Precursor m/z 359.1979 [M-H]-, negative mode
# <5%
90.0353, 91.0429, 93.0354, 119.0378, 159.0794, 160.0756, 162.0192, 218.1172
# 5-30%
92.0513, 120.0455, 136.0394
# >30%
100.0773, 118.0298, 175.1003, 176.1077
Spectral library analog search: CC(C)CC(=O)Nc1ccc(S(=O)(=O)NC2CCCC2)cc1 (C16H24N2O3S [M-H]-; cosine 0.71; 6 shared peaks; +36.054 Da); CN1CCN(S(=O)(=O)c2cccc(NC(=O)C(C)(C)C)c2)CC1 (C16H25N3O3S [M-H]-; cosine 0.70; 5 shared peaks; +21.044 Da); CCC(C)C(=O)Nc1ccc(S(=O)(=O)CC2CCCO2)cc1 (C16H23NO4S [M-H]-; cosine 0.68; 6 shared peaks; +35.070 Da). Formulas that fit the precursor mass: C20H28N2O4 (+0.7 ppm), C23H27F3 (-3.6 ppm), C18H25FN6O (-6.1 ppm), C16H32N4OS2 (+9.5 ppm); 41 CHNOPSFCl formulas within 10 ppm. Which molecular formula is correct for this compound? C20H28N2O4. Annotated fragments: 176.1077 C11H14NO-; 175.1003 C11H13NO-; 136.0394 C7H6NO2-; 120.0455 C7H6NO-; 118.0298 C7H4NO-; 100.0773 C5H10NO-; 92.0513 C6H6N-; 91.0429 C6H5N-. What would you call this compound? 2-(2-oxoazepan-1-yl)ethyl 3-(2,2-dimethylpropanamido)benzoate. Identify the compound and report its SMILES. CC(C)(C)C(=O)Nc1cccc(C(=O)OCCN2CCCCCC2=O)c1. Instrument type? Bruker timsTOF Pro 2. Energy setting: 60 eV. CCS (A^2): 190.2.
